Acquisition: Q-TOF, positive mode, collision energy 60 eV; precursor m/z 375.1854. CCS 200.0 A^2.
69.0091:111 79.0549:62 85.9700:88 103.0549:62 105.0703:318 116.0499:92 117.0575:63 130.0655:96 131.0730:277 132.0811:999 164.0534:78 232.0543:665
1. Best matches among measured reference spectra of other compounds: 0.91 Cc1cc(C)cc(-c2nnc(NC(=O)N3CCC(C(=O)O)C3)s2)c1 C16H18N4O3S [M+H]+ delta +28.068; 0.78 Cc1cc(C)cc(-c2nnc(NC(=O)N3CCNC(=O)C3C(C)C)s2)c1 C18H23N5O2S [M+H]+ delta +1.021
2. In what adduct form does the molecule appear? [M+H]+
3. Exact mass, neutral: 374.1776
4. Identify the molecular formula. C19H26N4O2S
5. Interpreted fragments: 232.0543 C11H10N3OS+, 105.0703 C8H9+, 103.0549 C8H7+, 79.0549 C6H7+, 69.0091 C2HN2O+
6. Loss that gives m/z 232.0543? C8H17NO
7. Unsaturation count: 9
8. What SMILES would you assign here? c1c(C)cc(-c2nnc(NC(=O)N3CCCOC(C(C)C)C3)s2)cc1C
